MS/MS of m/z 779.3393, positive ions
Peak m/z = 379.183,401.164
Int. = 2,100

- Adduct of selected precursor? [2M+Na]+
- Mass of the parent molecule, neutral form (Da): 378.1744
- Formula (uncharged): C23H23FN2O2
- MS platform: Bruker timsTOF Pro 2
- CE: 20/40/60 eV combined
- CCS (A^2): 277.0
